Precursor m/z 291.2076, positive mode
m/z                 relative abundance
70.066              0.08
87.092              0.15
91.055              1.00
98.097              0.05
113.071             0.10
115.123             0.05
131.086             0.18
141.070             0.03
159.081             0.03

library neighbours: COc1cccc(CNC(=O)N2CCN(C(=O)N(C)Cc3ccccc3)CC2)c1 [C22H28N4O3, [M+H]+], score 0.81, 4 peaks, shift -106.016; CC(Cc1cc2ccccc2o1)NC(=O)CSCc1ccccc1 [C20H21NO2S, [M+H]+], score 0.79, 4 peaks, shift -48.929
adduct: [M+H]+
neutral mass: 290.1994
candidate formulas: C15H31O3P (-2.6 ppm), C17H26N2O2 (+3.1 ppm), C12H27ClN6 (+6.0 ppm), C14H30N2O2S (-8.5 ppm); 9 CHNOPSFCl formulas within 10 ppm
formula: C17H26N2O2
fragments: 159.081 C11H11O+, 131.086 C10H11+, 115.123 C6H15N2+, 113.071 C5H9N2O+, 98.097 C6H12N+, 91.055 C7H7+, 87.092 C4H11N2+, 70.066 C4H8N+
smiles: CN(C)C1CCN(C(=O)C(C)(O)CCc2ccccc2)C1
instrument: Bruker timsTOF Pro 2
collision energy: 40 eV
ccs: 162.5
